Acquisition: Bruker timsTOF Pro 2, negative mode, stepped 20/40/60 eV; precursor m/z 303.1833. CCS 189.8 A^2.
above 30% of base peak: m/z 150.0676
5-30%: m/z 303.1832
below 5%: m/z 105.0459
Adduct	[M-H]-
Formula	C16H24N4O2
Precursor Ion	C16H23N4O2-
Smiles	CC1CCCCN1C(=O)CCNC(=O)c1cc(C2CC2)[nH]n1
